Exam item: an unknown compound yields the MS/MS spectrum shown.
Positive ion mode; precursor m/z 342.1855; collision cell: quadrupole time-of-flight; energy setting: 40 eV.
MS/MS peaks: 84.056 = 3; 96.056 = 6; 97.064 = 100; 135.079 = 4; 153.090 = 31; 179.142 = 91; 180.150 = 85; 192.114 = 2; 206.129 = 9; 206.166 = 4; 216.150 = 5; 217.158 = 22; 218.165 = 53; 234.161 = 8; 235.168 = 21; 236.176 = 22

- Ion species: [M+H]+
- Monoisotopic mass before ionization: 341.1773
- Formula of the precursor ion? C16H28N3O3S+
- formula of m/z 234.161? C13H20N3O+
- What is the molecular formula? C16H27N3O3S
- From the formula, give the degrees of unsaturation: 5
- Structural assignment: CC(C)S(=O)(=O)C(C)C(=O)Nc1cc(CC2CCCCC2)n[nH]1
